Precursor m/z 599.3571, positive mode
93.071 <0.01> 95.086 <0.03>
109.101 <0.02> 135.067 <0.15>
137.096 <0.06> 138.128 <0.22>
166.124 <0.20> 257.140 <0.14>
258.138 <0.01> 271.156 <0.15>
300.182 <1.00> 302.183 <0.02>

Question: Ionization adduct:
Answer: [2M+H]+
Question: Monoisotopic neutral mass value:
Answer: 299.1746
Question: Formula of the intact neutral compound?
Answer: C16H21N5O
Question: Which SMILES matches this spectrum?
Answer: Cc1cncnc1-c1noc(C2CNCC23CCCCC3)n1
Question: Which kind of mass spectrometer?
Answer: Bruker timsTOF Pro 2
Question: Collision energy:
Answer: 60 eV
Question: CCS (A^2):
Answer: 242.9
